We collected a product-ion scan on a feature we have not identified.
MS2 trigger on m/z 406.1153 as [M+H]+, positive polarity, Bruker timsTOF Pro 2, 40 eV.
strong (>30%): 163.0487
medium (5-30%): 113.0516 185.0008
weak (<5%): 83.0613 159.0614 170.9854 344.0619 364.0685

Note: [M+H]+ assumed; M = 406.1153 - 1.0073 = 405.1080 Da.
Of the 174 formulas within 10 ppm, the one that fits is C17H19ClF3N3O3 (+3.3 ppm, RDBE 8).
What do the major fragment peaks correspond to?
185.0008 C8H6ClO3+, loss of C9H14F3N3
163.0487 C6H6F3N2+, loss of C11H14ClNO3
Identified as 3-chloro-5-methoxy-4-(propan-2-yloxy)-N-[2,2,2-trifluoro-1-(1-methyl-1H-pyrazol-4-yl)ethyl]benzamide (C17H19ClF3N3O3); SMILES: O=C(NC(c1cnn(C)c1)C(F)(F)F)c1cc(Cl)c(OC(C)C)c(OC)c1
